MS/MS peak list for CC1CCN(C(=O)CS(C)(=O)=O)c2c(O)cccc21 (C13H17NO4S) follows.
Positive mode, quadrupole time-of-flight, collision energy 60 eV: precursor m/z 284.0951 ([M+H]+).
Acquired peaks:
above 30% of base peak: 78.985 [CH3O2S+], 91.055 [C7H7+], 103.054 [C8H7+], 131.050 [C9H7O+], 136.076 [C8H10NO+], 148.076 [C9H10NO+]
5-30%: 122.059 [C7H8NO+], 146.058 [C9H8NO+]
